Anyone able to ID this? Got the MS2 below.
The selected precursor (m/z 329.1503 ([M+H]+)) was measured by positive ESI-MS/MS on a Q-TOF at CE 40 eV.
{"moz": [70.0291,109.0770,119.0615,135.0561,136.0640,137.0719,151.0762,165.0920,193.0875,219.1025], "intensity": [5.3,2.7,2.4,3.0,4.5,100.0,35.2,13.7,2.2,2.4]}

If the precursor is [M+H]+, then M = 329.1503 - 1.0073 = 328.1430 Da.
There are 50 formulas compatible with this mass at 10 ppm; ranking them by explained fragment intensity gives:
C15H21FN2O5 -1.3 ppm, 99%
C18H20N2O4 +2.2 ppm, 99%
C13H21ClN6O2 +4.8 ppm, 99%
C12H21N6O3P +5.3 ppm, 99%
C11H17FN8O3 +6.9 ppm, 99%
Fragment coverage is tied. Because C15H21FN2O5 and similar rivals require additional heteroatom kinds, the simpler C18H20N2O4 is chosen (+2.2 ppm; RDBE 10).
Working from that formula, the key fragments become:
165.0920 C10H13O2+, loss of C8H8N2O2
151.0762 C9H11O2+, loss of C9H10N2O2
137.0719 C7H9N2O+, loss of C11H12O3
136.0640 C7H8N2O+, loss of C11H13O3
70.0291 C3H4NO+, loss of C15H17NO3
Matched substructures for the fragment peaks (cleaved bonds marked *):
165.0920 *CCc1cc(OC)cc(OC)c1
151.0762 *Cc1cc(OC)cc(OC)c1
137.0719 *N1CCOc2ccncc21
136.0640 *N1CCOc2ccncc21
Match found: C18H20N2O4 / COc1cc(CCC(=O)N2CCOc3ccncc32)cc(OC)c1
